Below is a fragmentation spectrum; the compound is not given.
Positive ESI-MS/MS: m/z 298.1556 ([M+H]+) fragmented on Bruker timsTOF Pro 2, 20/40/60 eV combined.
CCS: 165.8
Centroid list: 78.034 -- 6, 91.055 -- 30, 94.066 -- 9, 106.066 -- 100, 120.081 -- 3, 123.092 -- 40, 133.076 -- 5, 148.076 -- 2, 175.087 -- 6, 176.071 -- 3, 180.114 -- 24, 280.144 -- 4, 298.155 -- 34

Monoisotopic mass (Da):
297.1477
What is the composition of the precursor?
C17H20N3O2+
Interpreted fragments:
180.114 C9H14N3O+; 175.087 C10H11N2O+; 133.076 C8H9N2+; 123.092 C7H11N2+; 106.066 C7H8N+; 94.066 C6H8N+; 91.055 C7H7+; 78.034 C5H4N+
Give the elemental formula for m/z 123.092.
C7H11N2+
Loss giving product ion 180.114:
C8H6O
What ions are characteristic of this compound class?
91.055 = benzyl/tropylium
So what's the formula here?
C17H19N3O2
Number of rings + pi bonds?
10
Substructures:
amide, benzene ring, pyridine
Report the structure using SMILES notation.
O=C(CNC(=O)Cc1ccccc1)NCCc1ccccn1
